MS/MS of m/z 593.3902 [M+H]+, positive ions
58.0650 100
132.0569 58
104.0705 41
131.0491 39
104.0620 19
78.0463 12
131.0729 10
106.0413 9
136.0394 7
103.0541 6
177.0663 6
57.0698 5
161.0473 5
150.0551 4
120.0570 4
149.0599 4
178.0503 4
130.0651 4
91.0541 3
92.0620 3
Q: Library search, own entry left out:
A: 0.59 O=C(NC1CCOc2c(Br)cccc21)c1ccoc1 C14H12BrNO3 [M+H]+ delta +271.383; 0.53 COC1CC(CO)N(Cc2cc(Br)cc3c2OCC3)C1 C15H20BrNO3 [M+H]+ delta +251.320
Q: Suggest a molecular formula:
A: C31H52N4O7
Q: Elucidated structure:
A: CCCCCCCCCCCCCC(=O)NC(COC(=O)CN(C)C)C(OC(=O)CN(C)C)c1ccc([N+](=O)[O-])cc1
Q: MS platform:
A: Orbitrap ID-X
Q: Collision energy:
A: NCE 60
